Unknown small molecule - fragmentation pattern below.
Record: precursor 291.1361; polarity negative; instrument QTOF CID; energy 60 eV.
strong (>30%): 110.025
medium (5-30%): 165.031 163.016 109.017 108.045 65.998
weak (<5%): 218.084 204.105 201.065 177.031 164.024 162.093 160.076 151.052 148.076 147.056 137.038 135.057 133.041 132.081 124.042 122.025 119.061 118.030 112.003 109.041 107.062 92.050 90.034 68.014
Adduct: [M-H]-
Precursor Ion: C15H19N2O4-
Fragments: 110.025 C5H4NO2-; 109.017 C5H3NO2-; 108.045 C6H6NO-
Formula: C15H20N2O4
Rdbe: 7
Smiles: Oc1cc(O)cc(C(=O)N2CCOC3(CCCCC3)C2)n1
Name: 6-{1-oxa-4-azaspiro[5.5]undecane-4-carbonyl}pyridine-2,4-diol
